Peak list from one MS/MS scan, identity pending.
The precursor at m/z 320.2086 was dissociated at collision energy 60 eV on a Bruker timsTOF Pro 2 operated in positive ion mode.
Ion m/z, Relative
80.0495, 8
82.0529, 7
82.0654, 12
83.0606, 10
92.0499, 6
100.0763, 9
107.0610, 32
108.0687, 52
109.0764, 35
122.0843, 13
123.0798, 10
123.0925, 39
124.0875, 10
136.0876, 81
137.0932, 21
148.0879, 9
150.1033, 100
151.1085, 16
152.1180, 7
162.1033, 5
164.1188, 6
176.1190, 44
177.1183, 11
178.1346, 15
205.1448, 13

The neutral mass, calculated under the [M+H]+ assumption, is 320.2086 - 1.0073 = 319.2013 Da.
10 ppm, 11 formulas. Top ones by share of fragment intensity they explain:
C16H25N5O2 +1.6 ppm, 94%
C13H26FN5O3 -2.0 ppm, 46%
C14H30N3O3P -3.6 ppm, 46%
C14H24F3N5 +9.2 ppm, 78%
C11H23F2N9 -9.8 ppm, 78%
Highest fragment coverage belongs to C16H25N5O2, which deviates by +1.6 ppm and has RDBE 7.
Consistent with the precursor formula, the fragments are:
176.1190 C10H14N3+, loss of C6H12N2O2
150.1033 C8H12N3+, loss of C8H14N2O2
136.0876 C7H10N3+, loss of C9H16N2O2
123.0925 C7H11N2+, loss of C9H15N3O2
109.0764 C6H9N2+, loss of C10H17N3O2
108.0687 C6H8N2+, loss of C10H18N3O2
107.0610 C6H7N2+, loss of C10H19N3O2
Proposed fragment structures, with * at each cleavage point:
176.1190 *CCN(CC*)c1cc(C)nc(C)n1
109.0764 *c1cc(C)nc(C)n1
108.0687 *c1cc(C)nc(C)n1
107.0610 *c1cc(C)nc(C)n1
We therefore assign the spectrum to Cc1cc(N2CCN(CC(=O)N3CCOCC3)CC2)nc(C)n1, a compound of formula C16H25N5O2.
